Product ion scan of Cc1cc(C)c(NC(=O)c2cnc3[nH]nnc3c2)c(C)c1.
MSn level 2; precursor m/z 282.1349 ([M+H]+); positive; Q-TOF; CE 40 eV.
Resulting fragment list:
S (above 30% of base peak): 134.0974, 121.0895, 119.0253 | M (5-30%): 252.0897, 238.0994, 224.0822, 212.0938, 160.0770, 158.0969, 149.0464, 136.1123, 131.0736, 120.0823, 119.0864, 106.0658, 93.0457, 91.0554, 91.0301 | W (below 5%): 147.0308, 117.0712
